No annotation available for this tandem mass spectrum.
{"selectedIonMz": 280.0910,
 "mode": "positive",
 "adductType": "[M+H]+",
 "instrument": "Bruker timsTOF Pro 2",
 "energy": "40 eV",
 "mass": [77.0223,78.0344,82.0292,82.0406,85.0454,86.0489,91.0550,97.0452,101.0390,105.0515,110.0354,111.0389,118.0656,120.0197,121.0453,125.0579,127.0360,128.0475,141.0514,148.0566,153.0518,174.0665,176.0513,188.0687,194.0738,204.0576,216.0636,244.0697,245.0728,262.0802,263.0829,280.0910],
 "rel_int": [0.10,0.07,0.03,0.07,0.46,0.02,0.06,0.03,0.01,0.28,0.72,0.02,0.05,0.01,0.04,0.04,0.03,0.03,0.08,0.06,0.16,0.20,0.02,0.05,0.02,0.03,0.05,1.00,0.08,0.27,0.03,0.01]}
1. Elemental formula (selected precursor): C10H13F3N3O3+
2. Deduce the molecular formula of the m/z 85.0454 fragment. C5H6F+
3. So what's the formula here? C10H12F3N3O3
4. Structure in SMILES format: CC(C)(CC(=O)Nc1cc(C(=O)O)[nH]n1)C(F)(F)F
